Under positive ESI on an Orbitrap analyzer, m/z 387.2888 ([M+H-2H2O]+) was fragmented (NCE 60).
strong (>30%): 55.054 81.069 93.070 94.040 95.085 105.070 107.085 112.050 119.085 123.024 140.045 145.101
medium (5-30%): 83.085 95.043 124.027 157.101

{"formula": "C25H42O5", "class": "Lipids and lipid-like molecules > Steroids and steroid derivatives > Bile acids, alcohols and derivatives", "smiles": "COC(=O)CCC(C)C1CCC2C3C(O)CC4CC(O)CCC4(C)C3CC(O)C12C", "name": "Methyl cholate"}
